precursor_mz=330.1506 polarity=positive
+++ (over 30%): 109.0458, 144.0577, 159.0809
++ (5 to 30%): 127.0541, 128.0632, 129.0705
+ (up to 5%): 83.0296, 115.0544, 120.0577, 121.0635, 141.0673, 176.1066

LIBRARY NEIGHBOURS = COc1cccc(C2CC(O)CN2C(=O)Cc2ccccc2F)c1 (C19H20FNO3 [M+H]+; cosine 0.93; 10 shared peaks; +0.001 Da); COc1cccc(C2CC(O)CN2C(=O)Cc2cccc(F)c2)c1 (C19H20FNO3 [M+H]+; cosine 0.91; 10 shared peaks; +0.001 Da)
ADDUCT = [M+H]+
CANDIDATE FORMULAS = C13H26Cl2FN3O (-1.1 ppm), C19H20FNO3 (+1.8 ppm), C13H22F3NO5 (-5.1 ppm), C13H29Cl2N3S (-7.9 ppm); 46 CHNOPSFCl formulas within 10 ppm
FORMULA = C19H20FNO3
FRAGMENTS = 159.0809 C11H11O+, 127.0541 C10H7+, 109.0458 C7H6F+
DIAGNOSTIC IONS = 109.0458 = fluorobenzyl
SMILES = COc1cccc(C2CC(O)CN2C(=O)Cc2ccc(F)cc2)c1
INSTRUMENT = Bruker timsTOF Pro 2
COLLISION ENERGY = 40 eV
CCS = 177.7
